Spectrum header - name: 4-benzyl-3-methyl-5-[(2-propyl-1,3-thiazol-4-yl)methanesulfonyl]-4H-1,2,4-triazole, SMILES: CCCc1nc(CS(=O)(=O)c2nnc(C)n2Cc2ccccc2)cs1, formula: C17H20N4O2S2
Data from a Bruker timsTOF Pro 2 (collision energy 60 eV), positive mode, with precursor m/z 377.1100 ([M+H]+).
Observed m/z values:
65.039 (2) 70.996 (10) 91.054 (100)(C7H7+) 140.053 (7)(C7H10NS+).
